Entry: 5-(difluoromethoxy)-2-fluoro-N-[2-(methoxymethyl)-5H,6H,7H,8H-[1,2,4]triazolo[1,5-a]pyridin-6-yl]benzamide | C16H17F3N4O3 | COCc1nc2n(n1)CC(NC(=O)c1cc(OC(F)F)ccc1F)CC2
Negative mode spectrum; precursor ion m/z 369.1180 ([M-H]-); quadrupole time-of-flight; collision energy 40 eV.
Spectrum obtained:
73.008 (0.05) C6H-
93.015 (0.84) C6H2F-
113.021 (1.00) C6H3F2-
161.022 (0.95) C7H4F3O-
164.083 (0.24) C8H10N3O-
207.090 (0.04)
Ion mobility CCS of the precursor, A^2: 188.9
